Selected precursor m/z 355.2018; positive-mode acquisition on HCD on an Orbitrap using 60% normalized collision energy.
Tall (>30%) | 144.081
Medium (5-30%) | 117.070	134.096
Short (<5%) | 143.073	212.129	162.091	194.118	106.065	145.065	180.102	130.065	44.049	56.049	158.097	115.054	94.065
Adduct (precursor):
[M+H]+
neutral_monoisotopic_mass:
354.1943
Which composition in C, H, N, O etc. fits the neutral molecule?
C21H26N2O3
Fragment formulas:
144.081 C10H10N+, 134.096 C9H12N+, 117.070 C9H9+
Can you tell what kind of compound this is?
Yohimbine alkaloids
Predicted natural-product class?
Alkaloids > Tryptophan alkaloids > Yohimbine-like alkaloids
Compound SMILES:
COC(=O)C1C(O)CCC2CN3CCc4c([nH]c5ccccc45)C3CC21
Common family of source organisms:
Apocynaceae
